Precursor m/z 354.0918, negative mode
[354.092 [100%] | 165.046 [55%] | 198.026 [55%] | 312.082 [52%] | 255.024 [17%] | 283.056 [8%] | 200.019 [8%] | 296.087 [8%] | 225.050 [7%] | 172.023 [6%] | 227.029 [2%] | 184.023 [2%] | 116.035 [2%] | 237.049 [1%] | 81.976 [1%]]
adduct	[M-H]-
candidate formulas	C18H17N3O3S (0.0 ppm), C14H20ClF2NO5 (-2.1 ppm), C9H17F4N3O7 (-3.3 ppm); 92 CHNOPSFCl formulas within 10 ppm
formula	C18H17N3O3S
fragments	312.082 C16H14N3O2S-; 283.056 C15H11N2O2S-; 255.024 C13H7N2O2S-; 200.019 C11H6NOS-; 198.026 C11H6N2S-
neutral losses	C2H2O (ketene) to 312.082
smiles	CC(=O)N1CC(OCC(=O)Nc2sc(-c3ccccc3)cc2C#N)C1
name	2-[(1-acetylazetidin-3-yl)oxy]-N-(3-cyano-5-phenylthiophen-2-yl)acetamide
instrument	Bruker timsTOF Pro 2
collision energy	stepped 20/40/60 eV
ccs	187.6
